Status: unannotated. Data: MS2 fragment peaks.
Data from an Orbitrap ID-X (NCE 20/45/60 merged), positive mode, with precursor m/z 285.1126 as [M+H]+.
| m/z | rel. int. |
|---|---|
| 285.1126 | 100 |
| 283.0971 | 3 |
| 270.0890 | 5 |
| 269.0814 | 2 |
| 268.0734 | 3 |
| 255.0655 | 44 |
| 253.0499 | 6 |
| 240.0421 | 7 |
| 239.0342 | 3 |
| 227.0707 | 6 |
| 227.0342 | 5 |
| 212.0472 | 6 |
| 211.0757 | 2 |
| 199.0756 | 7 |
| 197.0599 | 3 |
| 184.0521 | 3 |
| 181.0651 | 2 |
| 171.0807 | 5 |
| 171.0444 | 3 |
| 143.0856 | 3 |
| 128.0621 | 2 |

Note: [M+H]+ assumed; M = 285.1126 - 1.0073 = 284.1053 Da.
Even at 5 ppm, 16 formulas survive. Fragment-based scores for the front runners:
C8H18FN4O4P +1.2 ppm, 92%
C17H16O4 +1.6 ppm, 92%
C15H18F2OS +2.4 ppm, 83%
C7H14F2N6O4 +3.0 ppm, 87%
Parsimony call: C17H16O4 (+1.6 ppm, RDBE 10) beats C8H18FN4O4P, which covers the fragments equally but needs more heteroatom kinds.
How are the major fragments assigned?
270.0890 C16H14O4+, loss of a methyl radical (CH3)
255.0655 C15H11O4+, loss of C2H6
240.0421 C14H8O4+, loss of C3H9
227.0707 C14H11O3+, loss of C3H6O
212.0472 C13H8O3+, loss of C4H9O
199.0756 C13H11O2+, loss of C4H6O2
197.0599 C13H9O2+, loss of C4H8O2
Fragment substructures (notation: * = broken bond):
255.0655 *C(C)(C)c1c2ccoc2c(OC)c2oc(=O)ccc12
227.0707 *c1c2occc2c(C(*)(C)C)c2ccc(=O)oc12
Compound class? Furanocoumarins
Documented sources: Ruta pinnata
On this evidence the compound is Benahorin (C17H16O4), SMILES C=CC(C)(C)c1c2ccoc2c(OC)c2oc(=O)ccc12.
